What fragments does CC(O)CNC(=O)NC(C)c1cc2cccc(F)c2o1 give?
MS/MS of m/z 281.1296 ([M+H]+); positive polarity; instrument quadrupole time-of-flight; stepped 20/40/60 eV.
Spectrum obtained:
76.077 13 = C3H10NO+
89.040 2
109.046 24 = C7H6F+
115.055 54
133.046 24 = C9H6F+
135.061 28 = C9H8F+
145.046 4 = C10H6F+
163.056 100 = C10H8FO+
